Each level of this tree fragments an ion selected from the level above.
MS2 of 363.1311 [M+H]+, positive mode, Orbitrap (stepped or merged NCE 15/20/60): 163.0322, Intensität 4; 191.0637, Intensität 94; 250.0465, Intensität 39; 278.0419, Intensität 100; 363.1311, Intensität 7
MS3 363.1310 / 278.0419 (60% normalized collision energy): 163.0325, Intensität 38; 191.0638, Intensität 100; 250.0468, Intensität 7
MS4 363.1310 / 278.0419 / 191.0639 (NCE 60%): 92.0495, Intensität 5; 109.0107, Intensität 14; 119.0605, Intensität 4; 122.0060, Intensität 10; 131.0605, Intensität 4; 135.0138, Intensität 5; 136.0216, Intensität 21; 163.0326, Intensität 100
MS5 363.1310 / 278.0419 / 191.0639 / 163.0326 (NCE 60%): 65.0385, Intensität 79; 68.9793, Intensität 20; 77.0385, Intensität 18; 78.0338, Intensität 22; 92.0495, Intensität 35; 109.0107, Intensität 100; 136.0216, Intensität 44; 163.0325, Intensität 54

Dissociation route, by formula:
C17H23N4OS2+, minus C5H11N gives C12H12N3OS2+, minus C2HNOS gives C10H11N2S+, minus C2H4 gives C8H7N2S+
Formula: C17H22N4OS2
Smiles: Nc1nc(SCC(=O)N2CCCCC2)nc2sc3c(c12)CCCC3
Name: 2-[(4-amino-5,6,7,8-tetrahydro-[1]benzothiolo[2,3-d]pyrimidin-2-yl)sulfanyl]-1-piperidin-1-ylethanone
